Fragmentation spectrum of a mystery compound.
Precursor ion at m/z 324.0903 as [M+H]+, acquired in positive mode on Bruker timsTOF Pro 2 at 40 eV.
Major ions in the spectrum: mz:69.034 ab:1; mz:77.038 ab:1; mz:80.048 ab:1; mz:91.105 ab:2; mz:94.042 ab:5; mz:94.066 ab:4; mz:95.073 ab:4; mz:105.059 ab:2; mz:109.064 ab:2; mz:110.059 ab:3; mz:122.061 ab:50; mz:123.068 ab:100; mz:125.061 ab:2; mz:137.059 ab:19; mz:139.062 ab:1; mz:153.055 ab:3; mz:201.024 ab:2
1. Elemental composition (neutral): C15H17NO5S
2. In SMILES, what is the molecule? COc1ccc(S(=O)(=O)Nc2ccc(C)c(O)c2)cc1OC
